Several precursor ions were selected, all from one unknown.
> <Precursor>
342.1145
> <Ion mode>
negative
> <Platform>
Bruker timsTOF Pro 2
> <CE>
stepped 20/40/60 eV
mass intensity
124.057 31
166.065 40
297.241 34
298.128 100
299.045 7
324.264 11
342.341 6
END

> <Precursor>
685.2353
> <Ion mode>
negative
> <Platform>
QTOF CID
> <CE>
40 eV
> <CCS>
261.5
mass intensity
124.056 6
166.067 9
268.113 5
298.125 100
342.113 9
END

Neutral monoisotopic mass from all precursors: 343.1218 from 342.1145 as [M-H]-, 343.1213 from 685.2353 as [2M-H]-.
1. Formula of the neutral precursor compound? C19H18FNO4
2. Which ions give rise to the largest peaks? from the [2M-H]- precursor, 298.125 C18H17FNO2-, 166.067 C9H9FNO-, 124.056 C7H7FN-
3. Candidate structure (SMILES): O=C(O)Cc1ccc(NC(=O)CC2OCCc3ccccc32)cc1F
